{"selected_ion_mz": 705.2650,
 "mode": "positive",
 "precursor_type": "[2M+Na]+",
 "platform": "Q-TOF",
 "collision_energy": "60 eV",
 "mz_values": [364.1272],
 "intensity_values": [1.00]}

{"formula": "C18H19N3O4", "precursor_ion": "C36H38N6NaO8+", "fragments": "364.1272 C18H19N3NaO4+"}
